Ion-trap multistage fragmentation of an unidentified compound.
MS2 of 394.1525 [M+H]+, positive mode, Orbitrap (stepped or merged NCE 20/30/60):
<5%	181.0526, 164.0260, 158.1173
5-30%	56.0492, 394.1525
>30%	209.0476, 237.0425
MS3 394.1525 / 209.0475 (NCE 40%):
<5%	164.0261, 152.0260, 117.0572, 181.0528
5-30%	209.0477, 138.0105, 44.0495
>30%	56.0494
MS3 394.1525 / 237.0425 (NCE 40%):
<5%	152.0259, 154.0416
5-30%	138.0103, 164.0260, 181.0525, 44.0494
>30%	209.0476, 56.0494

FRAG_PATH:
C19H25ClN3O4+, minus C9H15NO3 gives C10H10ClN2O+
C19H25ClN3O4+, minus C8H15NO2 gives C11H10ClN2O2+
FORMULA	C19H24ClN3O4
SMILES	CCOC(=O)C1CCCN(C(=O)CN2CCN(c3cccc(Cl)c3)C2=O)C1
